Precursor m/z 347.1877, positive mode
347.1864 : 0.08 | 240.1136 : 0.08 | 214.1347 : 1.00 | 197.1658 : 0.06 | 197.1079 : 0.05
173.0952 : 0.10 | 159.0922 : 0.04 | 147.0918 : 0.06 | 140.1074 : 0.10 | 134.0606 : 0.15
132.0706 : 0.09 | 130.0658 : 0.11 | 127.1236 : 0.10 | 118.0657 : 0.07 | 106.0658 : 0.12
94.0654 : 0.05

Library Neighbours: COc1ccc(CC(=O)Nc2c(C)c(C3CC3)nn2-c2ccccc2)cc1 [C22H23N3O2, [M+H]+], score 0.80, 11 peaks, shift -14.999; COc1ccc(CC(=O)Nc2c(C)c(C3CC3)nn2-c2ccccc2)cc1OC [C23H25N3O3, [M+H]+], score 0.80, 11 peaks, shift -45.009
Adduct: [M+H]+
Candidate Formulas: C10H27FN6O4S (+1.6 ppm), C21H22N4O (+3.1 ppm), C16H28FN2O3P (-5.0 ppm), C16H22F4N4 (+6.8 ppm); 43 CHNOPSFCl formulas within 10 ppm
Formula: C21H22N4O
Smiles: Cc1ccc(CC(=O)Nc2c(C)c(C3CC3)nn2-c2ccccc2)cn1
Instrument: Bruker timsTOF Pro 2
Collision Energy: 40 eV
Ccs: 185.7
